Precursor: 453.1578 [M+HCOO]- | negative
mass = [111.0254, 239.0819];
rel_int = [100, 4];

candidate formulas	C22H21FN4O3 (-0.4 ppm), C14H28N6O4S2 (-4.3 ppm), C12H29ClN4O9 (-6.6 ppm); 159 CHNOPSFCl formulas within 10 ppm
formula	C22H21FN4O3
fragments	111.0254 C6H4FO-
smiles	Cc1cc(C)cc(-n2ncc3c(=O)n(CC(O)COc4ccccc4F)cnc32)c1
instrument	Bruker timsTOF Pro 2
collision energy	40 eV
ccs	214.8
